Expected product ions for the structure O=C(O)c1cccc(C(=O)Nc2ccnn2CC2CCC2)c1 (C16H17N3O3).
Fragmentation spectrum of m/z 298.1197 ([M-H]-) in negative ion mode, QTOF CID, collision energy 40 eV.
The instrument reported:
226.099|1.000 (C13H12N3O-), 184.052|0.448 (C10H6N3O-), 108.020|0.331 (C4H2N3O-), 185.060|0.302, 186.067|0.223 (C10H8N3O-), 254.131|0.158 (C15H16N3O-), 208.088|0.119 (C13H10N3-), 145.041|0.108 (C8H5N2O-)
150.103|0.092 (C8H12N3-), 148.051|0.075 (C7H6N3O-), 82.041|0.069 (C3H4N3-), 120.045|0.037 (C7H6NO-)
CCS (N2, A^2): 173.4
